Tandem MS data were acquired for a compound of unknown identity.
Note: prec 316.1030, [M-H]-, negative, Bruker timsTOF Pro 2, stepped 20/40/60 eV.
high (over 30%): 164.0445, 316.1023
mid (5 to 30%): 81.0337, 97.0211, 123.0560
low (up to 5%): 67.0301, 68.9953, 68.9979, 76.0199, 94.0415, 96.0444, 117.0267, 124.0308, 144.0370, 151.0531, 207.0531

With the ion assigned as [M-H]-, the free molecule has mass 316.1030 + 1.0073 = 317.1103.
Note: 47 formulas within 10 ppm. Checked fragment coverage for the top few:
C12H14F3N5O2 +1.0 ppm, 100%
C9H15F4N5O3 -2.6 ppm, 99%
C10H13F6N5 +8.7 ppm, 99%
Best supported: C12H14F3N5O2, mass error +1.0 ppm, RDBE 7.
Breaking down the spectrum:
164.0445 C5H5F3N3-, loss of C7H8N2O2
144.0370 C5H4F2N3-, loss of C7H9FN2O2
123.0560 C6H7N2O-, loss of C6H6F3N3O
81.0337 C5H5O-, loss of C7H8F3N5O
In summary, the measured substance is Cc1noc(C)c1CNC(=O)Nc1cnn(CC(F)(F)F)c1, of composition C12H14F3N5O2.
